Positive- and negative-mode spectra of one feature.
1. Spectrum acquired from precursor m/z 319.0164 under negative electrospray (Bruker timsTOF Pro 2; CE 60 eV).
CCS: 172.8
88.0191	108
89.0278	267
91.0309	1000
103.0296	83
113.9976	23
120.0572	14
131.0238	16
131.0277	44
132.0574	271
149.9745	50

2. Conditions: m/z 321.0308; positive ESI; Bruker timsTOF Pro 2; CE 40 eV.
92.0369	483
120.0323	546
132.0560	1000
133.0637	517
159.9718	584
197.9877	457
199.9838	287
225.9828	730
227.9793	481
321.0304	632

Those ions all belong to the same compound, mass 320.0237 from 319.0164 as [M-H]-, 320.0235 from 321.0308 as [M+H]+.
FORMULA	C14H10Cl2N4O
FRAGMENTS	from the [M-H]- precursor, 149.9745 C7HClNO-, 132.0574 C7H6N3-, 103.0296 C6H3N2-, 89.0278 C6H3N-, 88.0191 C6H2N-
SMILES	Cc1nnc2ccc(C(=O)Nc3ccc(Cl)c(Cl)c3)cn12
NAME	N-(3,4-dichlorophenyl)-3-methyl-[1,2,4]triazolo[4,3-a]pyridine-6-carboxamide
